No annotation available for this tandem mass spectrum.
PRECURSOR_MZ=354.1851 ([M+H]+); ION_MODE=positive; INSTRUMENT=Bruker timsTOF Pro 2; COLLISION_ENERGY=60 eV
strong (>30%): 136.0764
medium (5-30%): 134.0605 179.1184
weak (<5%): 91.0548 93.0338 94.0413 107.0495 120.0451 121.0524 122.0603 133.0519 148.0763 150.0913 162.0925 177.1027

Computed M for [M+H]+: 354.1851 - 1.0073 = 353.1778
Formula: C17H27N3O3S, +1.4 ppm, RDBE 6 (one of 42 candidates at 10 ppm).
Fragment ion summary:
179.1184 C10H15N2O+, loss of C7H13NO2S
177.1027 C10H13N2O+, loss of C7H15NO2S
148.0763 C9H10NO+, loss of C8H18N2O2S
136.0764 C8H10NO+, loss of C9H18N2O2S
134.0605 C8H8NO+, loss of C9H20N2O2S
122.0603 C7H8NO+, loss of C10H20N2O2S
120.0451 C7H6NO+, loss of C10H22N2O2S
Substructure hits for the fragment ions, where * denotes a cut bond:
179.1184 *N1CCN(c2cccc(O)c2)CC1
177.1027 *N1CCN(c2cccc(O)c2)CC1
Confirmed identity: N-cyclohexyl-4-(3-hydroxyphenyl)-N-methylpiperazine-1-sulfonamide, C17H27N3O3S, C1CCC(N(C)S(=O)(=O)N2CCN(c3cccc(O)c3)CC2)CC1
